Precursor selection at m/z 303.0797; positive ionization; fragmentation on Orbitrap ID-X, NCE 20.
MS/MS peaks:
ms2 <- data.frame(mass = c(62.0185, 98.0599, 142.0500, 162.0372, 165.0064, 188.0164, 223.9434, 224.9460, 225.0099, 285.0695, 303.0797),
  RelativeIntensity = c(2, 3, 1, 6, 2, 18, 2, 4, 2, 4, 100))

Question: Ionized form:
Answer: [M+H]+
Question: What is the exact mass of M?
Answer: 302.0725
Question: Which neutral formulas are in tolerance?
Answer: C15H14N2O3S (-0.3 ppm), C15H11F5O (-1.9 ppm), C8H20ClN4O2PS (-2.9 ppm), C15H12ClFN4 (-3.4 ppm), C9H20Cl2N4OS (-3.5 ppm); 31 CHNOPSFCl formulas within 5 ppm
Question: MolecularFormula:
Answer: C15H14N2O3S
Question: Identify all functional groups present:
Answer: carboxylic acid; amide; benzene ring; pyrrolidine
Question: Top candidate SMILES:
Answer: C(=O)(O)C1CCN(C(=O)c2cc(-c3ccccc3)ns2)C1
